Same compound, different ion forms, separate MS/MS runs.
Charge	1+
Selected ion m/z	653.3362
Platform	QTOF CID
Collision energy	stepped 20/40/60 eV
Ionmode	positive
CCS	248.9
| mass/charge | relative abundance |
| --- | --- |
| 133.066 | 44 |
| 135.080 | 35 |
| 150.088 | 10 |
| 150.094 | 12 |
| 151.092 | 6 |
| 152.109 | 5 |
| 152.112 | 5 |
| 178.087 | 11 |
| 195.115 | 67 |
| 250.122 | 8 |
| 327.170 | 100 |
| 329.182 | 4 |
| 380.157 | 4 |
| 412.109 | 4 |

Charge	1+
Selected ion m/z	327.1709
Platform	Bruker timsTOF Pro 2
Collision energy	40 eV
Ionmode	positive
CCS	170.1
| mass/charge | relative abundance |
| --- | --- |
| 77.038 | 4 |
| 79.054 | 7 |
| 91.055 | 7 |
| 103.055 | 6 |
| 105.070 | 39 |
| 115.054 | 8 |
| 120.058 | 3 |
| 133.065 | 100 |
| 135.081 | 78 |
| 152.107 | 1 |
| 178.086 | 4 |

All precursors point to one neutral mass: 326.1645 from 653.3362 as [2M+H]+; 326.1636 from 327.1709 as [M+H]+.
Top-ranked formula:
C19H22N2O3
MS2 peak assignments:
from the [M+H]+ precursor, 135.081 C9H11O+, 133.065 C9H9O+, 115.054 C9H7+, 105.070 C8H9+, 79.054 C6H7+
Structural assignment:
COc1cccc(CCNC(=O)NC2c3ccccc3CC2O)c1
